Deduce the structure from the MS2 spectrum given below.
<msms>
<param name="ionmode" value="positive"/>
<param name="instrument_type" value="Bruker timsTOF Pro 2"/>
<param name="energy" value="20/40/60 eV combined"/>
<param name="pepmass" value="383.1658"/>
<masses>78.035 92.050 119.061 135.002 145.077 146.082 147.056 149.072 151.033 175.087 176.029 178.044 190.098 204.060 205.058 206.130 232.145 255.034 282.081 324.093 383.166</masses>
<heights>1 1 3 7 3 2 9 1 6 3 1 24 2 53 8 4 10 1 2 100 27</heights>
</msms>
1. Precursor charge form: [M+H]+
2. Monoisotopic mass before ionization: 382.1576
3. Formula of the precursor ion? C19H23N6OS+
4. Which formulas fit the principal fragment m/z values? 324.093 C16H14N5OS+, 204.060 C10H10N3S+, 178.044 C8H8N3S+
5. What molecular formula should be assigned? C19H22N6OS
6. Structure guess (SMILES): CCCNC(=O)c1ccc(N2CCN(c3ncnc4sccc34)CC2)nc1
